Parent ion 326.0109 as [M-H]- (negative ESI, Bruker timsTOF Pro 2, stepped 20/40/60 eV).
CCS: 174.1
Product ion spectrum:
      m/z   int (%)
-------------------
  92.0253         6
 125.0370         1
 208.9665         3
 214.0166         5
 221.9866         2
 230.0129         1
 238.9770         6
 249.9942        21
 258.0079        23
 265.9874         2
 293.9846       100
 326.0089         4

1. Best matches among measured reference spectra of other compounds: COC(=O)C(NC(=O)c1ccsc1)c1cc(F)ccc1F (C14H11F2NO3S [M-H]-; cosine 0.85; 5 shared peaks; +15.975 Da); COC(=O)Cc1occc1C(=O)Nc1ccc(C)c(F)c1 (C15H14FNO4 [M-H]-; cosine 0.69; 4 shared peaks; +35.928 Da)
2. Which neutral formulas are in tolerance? C13H11Cl2N3O3 (+1.3 ppm), C12H11ClN3O4P (+1.9 ppm), C7H16F2NO5PS2 (+1.9 ppm), C11H10Cl2F3N3O (+8.8 ppm); 97 CHNOPSFCl formulas within 10 ppm
3. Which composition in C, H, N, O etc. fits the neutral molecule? C13H11Cl2N3O3
4. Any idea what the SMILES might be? COC(=O)C(NC(=O)c1cc[nH]n1)c1ccc(Cl)cc1Cl
